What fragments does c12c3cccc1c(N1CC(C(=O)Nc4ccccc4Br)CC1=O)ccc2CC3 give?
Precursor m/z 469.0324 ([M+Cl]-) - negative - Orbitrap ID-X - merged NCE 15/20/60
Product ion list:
78.9183	100 = Br-
433.0545	33 = C23H18BrN2O2-
251.9655	8 = C10H7BrNO2-
